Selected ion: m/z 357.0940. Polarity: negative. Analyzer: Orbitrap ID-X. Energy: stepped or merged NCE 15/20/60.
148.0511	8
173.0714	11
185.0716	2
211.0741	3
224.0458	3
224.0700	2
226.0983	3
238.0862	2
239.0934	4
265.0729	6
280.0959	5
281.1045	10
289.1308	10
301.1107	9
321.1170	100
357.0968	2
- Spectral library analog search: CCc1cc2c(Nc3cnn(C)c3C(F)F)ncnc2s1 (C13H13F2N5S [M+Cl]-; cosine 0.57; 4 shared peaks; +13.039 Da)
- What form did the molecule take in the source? [M+Cl]-
- Which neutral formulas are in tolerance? C10H19F5N4S (-1.4 ppm), C15H16F2N4O2 (+1.4 ppm), C17H22O4S (+2.2 ppm), C19H24Cl2 (-2.8 ppm), C10H17ClF2N8 (+4.1 ppm); 23 CHNOPSFCl formulas within 5 ppm
- What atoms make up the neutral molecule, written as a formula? C15H16F2N4O2
- Which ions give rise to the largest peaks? 321.1170 C15H15F2N4O2-, 301.1107 C15H14FN4O2-, 281.1045 C15H13N4O2-, 265.0729 C14H9N4O2-, 239.0934 C13H11N4O-, 173.0714 C10H9N2O-
- Structural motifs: amide; benzene ring; pyrazole
- Propose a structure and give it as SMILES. CC(=O)Nc1cc(C(=O)Nc2cnn(C)c2C(F)F)ccc1C
